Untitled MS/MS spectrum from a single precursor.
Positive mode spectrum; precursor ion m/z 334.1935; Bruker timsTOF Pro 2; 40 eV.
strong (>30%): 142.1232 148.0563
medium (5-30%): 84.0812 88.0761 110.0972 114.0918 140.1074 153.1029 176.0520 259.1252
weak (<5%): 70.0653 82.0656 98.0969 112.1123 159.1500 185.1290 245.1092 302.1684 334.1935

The [M+H]+ assignment implies a neutral mass of 334.1935 - 1.0073 = 333.1862 Da.
Q: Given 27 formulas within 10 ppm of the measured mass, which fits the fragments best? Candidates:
C18H24FN3O2 +2.9 ppm, 100%
C13H27N5O3S +8.3 ppm, 96%
C16H32NO2PS -8.7 ppm, 84%
Only C18H24FN3O2 explains m/z 302.1684, assigning it to C17H21FN3O+; C13H27N5O3S does not.
Selected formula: C18H24FN3O2 (error +2.9 ppm, RDBE 8).
Annotated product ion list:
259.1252 C15H16FN2O+, loss of C3H9NO
176.0520 C10H7FNO+, loss of C8H18N2O
148.0563 C9H7FN+, loss of C9H18N2O2
142.1232 C8H16NO+, loss of C10H9FN2O
140.1074 C8H14NO+, loss of C10H11FN2O
114.0918 C6H12NO+, loss of C12H13FN2O
110.0972 C7H12N+, loss of C11H13FN2O2
88.0761 C4H10NO+, loss of C14H15FN2O
84.0812 C5H10N+, loss of C13H15FN2O2; tetrahydropyridinium (piperidine type)
Give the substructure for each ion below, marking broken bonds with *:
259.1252 *CCC(CC*)NC(=O)Cc1c[nH]c2cc(F)ccc12
176.0520 *C(=O)Cc1c[nH]c2cc(F)ccc12
148.0563 *Cc1c[nH]c2cc(F)ccc12
142.1232 *C1CCN(CCOC)CC1
We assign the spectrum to 2-(6-fluoro-1H-indol-3-yl)-N-[1-(2-methoxyethyl)piperidin-4-yl]acetamide, formula C18H24FN3O2, SMILES COCCN1CCC(NC(=O)Cc2c[nH]c3cc(F)ccc23)CC1.
